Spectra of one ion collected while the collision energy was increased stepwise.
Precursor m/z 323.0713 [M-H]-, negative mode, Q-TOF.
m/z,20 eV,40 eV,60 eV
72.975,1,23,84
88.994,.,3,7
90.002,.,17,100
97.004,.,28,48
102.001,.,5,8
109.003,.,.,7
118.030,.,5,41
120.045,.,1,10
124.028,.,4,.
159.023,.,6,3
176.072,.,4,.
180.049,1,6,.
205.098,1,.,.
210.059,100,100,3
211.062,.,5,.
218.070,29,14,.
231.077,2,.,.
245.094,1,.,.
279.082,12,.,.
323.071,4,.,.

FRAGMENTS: 279.082 C13H15N2O3S-, 218.070 C11H10N2O3-, 120.045 C7H6NO-, 118.030 C7H4NO-, 97.004 C3HN2O2-, 90.002 C2H4NOS-, 72.975 C2HOS-
FORMULA: C14H16N2O5S
SMILES: COc1ccc(CNC(=O)CN2CSCC2=O)cc1C(=O)O
